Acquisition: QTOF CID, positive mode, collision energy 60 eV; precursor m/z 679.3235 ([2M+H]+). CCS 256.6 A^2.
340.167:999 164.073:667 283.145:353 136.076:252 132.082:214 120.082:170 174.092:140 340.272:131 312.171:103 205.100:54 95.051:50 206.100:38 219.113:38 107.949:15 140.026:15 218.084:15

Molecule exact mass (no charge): 339.1583
Formula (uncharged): C19H21N3O3
Main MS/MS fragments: 340.167 C19H22N3O3+; 283.145 C17H19N2O2+; 164.073 C9H10NO2+; 136.076 C8H10NO+; 132.082 C9H10N+
Hydrogen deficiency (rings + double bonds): 11
List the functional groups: amide; lactam; benzene ring; pyridine; piperazine
Enter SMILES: CC(C)c1cc(C(=O)N2CCN(c3ccccc3)C(=O)C2)cc(O)n1
State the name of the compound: 4-[2-hydroxy-6-(propan-2-yl)pyridine-4-carbonyl]-1-phenylpiperazin-2-one
